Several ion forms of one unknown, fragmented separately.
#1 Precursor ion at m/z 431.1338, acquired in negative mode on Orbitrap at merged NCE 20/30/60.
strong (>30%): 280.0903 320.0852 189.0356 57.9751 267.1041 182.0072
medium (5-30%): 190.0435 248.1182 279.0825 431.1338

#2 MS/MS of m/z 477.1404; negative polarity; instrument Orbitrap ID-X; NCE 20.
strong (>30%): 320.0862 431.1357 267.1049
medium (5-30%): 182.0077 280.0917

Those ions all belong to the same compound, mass 432.1411 from 431.1338 as [M-H]-; 432.1422 from 477.1404 as [M+HCOO]-.
FORMULA	C24H21FN4OS
FRAGMENTS	from the [M+HCOO]- precursor, 431.1357 C24H20FN4OS-; 320.0862 C18H14N3OS-; 280.0917 C16H14N3S-; 182.0077 C8H5FNOS-
SMILES	O=C(CSc1nnc(Cc2ccccc2)n1Cc1ccccc1)Nc1ccc(F)cc1
